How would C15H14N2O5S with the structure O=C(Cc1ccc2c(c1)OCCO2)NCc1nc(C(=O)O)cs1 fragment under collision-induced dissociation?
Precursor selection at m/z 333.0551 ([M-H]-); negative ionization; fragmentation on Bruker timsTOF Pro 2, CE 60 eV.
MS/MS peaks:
strong (>30%): 113.018
medium (5-30%): 70.984 97.995 121.028
weak (<5%): 81.046 86.007 118.029 119.013 146.024
CCS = 174.1
